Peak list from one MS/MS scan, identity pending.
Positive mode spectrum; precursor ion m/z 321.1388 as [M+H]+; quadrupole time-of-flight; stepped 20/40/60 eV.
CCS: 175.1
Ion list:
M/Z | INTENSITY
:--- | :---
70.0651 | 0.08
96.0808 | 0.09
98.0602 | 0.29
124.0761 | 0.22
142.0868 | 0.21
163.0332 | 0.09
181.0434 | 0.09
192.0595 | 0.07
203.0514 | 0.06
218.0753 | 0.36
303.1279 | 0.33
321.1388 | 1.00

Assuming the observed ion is [M+H]+, M is 321.1388 - 1.0073 = 320.1315 Da.
Even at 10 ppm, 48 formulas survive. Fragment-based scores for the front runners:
C9H19F3N4O5 +2.4 ppm, 52%
C15H20N4O2S +2.6 ppm, 100%
C14H22ClFN2O3 +3.8 ppm, 95%
C13H22FN2O4P +4.4 ppm, 68%
C12H18F2N4O4 +6.0 ppm, 88%
C15H20N4O2S (+2.6 ppm, RDBE 8) gives the best fit to the product ions.
Candidate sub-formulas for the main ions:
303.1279 C15H19N4OS+, loss of water (H2O)
218.0753 C11H12N3S+, loss of C4H9NO2
192.0595 C9H10N3S+, loss of C6H11NO2
163.0332 C8H7N2S+, loss of C7H14N2O2
142.0868 C7H12NO2+, loss of C8H9N3S
124.0761 C7H10NO+, loss of C8H11N3OS
98.0602 C5H8NO+, loss of C10H13N3OS
96.0808 C6H10N+, loss of C9H11N3O2S
70.0651 C4H8N+, loss of C11H13N3O2S; pyrrolinium (proline/pyrrolidine immonium)
Pieces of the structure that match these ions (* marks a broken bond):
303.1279 *C(CNc1ncnc2sc(CC)cc12)CN1CCCC1=O
218.0753 *CC(*)CNc1ncnc2sc(CC)cc12
192.0595 *CNc1ncnc2sc(CC)cc12
163.0332 *c1ncnc2sc(CC)cc12
The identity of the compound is CCc1cc2c(NCC(O)CN3CCCC3=O)ncnc2s1, formula C15H20N4O2S.
